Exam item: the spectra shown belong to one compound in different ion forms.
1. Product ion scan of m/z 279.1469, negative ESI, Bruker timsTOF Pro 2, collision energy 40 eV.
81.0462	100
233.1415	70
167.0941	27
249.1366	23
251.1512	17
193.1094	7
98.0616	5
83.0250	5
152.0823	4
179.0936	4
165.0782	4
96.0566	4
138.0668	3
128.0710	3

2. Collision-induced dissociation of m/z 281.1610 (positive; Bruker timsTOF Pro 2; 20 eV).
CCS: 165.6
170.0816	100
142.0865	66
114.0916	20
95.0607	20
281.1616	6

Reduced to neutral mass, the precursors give 280.1542 from 279.1469 as [M-H]-; 280.1537 from 281.1610 as [M+H]+.
FORMULA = C13H20N4O3
FRAGMENTS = from the [M+H]+ precursor, 170.0816 C8H12NO3+; 142.0865 C7H12NO2+; 114.0916 C6H12NO+; 95.0607 C5H7N2+
NAME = 2-(3-hydroxy-2-oxoazepan-1-yl)-N-[(1-methyl-1H-pyrazol-5-yl)methyl]acetamide
SMILES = Cn1nccc1CNC(=O)CN1CCCCC(O)C1=O
